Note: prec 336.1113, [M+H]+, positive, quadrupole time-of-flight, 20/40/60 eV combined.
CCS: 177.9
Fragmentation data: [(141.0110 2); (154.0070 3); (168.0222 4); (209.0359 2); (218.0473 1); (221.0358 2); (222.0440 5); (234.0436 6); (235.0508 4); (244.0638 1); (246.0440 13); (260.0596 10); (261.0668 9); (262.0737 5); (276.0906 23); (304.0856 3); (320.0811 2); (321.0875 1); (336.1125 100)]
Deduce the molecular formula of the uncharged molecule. C16H18ClN3O3. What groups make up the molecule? ester, methoxy, benzene ring, aryl chloride. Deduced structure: COC(=O)C1CCc2nnc(-c3ccc(Cl)cc3OC)n2CC1.
